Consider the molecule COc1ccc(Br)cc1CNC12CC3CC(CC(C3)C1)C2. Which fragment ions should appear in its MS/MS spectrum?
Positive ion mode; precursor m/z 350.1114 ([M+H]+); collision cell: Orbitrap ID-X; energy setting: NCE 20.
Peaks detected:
BEGIN PEAKS
135.1167=1000 (C10H15+)
198.9753=207 (C8H8BrO+)
350.1113=858 (C18H25BrNO+)
END PEAKS
